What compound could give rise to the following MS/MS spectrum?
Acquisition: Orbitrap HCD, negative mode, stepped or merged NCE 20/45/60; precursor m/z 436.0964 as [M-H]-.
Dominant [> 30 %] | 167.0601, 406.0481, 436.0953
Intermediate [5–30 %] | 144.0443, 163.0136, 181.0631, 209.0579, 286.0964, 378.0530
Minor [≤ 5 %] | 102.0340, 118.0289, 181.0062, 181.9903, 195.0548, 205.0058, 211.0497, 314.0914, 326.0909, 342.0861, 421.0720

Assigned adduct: [M-H]-. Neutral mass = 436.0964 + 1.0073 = 437.1037 Da.
Formula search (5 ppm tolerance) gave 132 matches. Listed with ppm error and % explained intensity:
C12H17F2N9O5S -1.1 ppm, 97%
C17H17ClF5N5O -1.1 ppm, 97%
C20H21F2N3O2S2 -1.5 ppm, 93%
C22H19N3O5S -2.0 ppm, 100%
Final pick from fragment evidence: C22H19N3O5S, at -2.0 ppm, RDBE 15.
Main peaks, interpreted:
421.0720 C21H15N3O5S-, loss of a methyl radical (CH3)
406.0481 C20H12N3O5S-, loss of C2H6
181.0062 C7H5N2O2S-, loss of C15H13NO3
118.0289 C7H4NO-, loss of C15H14N2O4S
Structural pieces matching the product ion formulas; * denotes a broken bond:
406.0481 *Oc1cc(NC2=NS(=O)(=O)c3ccccc32)c(O*)cc1NC(=O)c1ccccc1
181.0062 *NC1=NS(=O)(=O)c2ccccc21
118.0289 *NC(=O)c1ccccc1
Verdict: COc1cc(NC2=NS(=O)(=O)c3ccccc32)c(OC)cc1NC(=O)c1ccccc1 (formula C22H19N3O5S).
